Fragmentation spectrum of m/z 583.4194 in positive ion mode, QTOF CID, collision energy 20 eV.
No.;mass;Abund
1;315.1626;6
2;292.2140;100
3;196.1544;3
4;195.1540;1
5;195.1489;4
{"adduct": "[2M+H]+", "formula": "C15H25N5O", "smiles": "CCc1nncn1CCNC(=O)C1CCCNC1C1CC1"}
